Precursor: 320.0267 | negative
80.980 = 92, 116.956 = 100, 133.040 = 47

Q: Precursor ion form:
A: [M-H]-
Q: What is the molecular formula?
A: C14H12ClN3O2S
Q: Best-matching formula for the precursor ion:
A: C14H11ClN3O2S-
Q: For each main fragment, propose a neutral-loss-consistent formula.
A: 133.040 C7H5N2O-; 116.956 C4H2ClS-; 80.980 C4HS-
Q: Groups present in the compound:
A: amide; furan; thiophene; pyrazole; aryl chloride
Q: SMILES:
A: O=C(NCCn1cc(-c2ccoc2)cn1)c1ccc(Cl)s1
Q: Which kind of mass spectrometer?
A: Orbitrap ID-X
Q: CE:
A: NCE 60
